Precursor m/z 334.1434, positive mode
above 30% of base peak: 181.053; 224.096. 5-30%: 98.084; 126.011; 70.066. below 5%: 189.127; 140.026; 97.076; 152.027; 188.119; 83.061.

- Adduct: [M+H]+
- Which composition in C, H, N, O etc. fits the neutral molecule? C16H20ClN5O
- Main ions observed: 224.096 C11H15ClN3+; 181.053 C9H10ClN2+; 126.011 C6H5ClN+; 98.084 C5H10N2+; 70.066 C4H8N+
- DBE: 9
- Proposed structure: CN1CCN(Cc2ccncc2Cl)CC1c1nc(C2CC2)no1
- Instrument: Bruker timsTOF Pro 2
- Which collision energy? 40 eV
- Collision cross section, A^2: 172.6
